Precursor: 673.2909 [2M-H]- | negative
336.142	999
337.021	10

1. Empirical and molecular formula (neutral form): C18H21F2NO3
2. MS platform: Bruker timsTOF Pro 2
3. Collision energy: 20 eV
4. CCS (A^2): 260.7
